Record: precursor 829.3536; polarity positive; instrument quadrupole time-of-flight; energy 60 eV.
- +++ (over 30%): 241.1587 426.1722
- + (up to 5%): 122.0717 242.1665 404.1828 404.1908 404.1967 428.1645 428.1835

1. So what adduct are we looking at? [2M+Na]+
2. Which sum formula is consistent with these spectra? C22H29NO4S
3. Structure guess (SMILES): COc1ccc(C23CC4CC(CC(C(=O)NC5CCS(=O)(=O)C5)(C4)C2)C3)cc1
